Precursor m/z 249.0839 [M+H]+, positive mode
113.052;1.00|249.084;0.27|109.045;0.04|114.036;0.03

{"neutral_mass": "248.0761", "formula": "C13H10F2N2O", "groups": "amide, benzene ring, pyridine, aryl fluoride", "smiles": "O=C(Cc1cccc(F)c1)Nc1ccncc1F", "instrument": "Bruker timsTOF Pro 2", "collision_energy": "20 eV", "ccs": "156.0"}
